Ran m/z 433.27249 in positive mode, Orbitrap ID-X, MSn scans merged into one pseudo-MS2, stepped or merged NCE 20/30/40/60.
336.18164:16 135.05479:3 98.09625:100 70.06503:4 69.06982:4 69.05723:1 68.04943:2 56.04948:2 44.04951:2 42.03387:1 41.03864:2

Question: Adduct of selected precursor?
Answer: [M+H]+
Question: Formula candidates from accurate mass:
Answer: C22H33FN6O2 (+0.7 ppm), C13H36N8O8 (-0.9 ppm), C21H37F5O3 (-2.5 ppm), C25H32N6O (+3.4 ppm); 35 CHNOPSFCl formulas within 5 ppm
Question: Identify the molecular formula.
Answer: C25H32N6O
Question: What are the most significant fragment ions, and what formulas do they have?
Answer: 336.18164 C19H22N5O+; 98.09625 C6H12N+; 69.06982 C5H9+
Question: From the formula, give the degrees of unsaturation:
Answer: 13
Question: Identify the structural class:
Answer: Piperazines
Question: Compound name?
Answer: MELK-8a
Question: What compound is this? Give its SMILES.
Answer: CN1CCN(c2ccc(-n3cc(-c4ccncc4OCC4CCNCC4)cn3)cc2)CC1
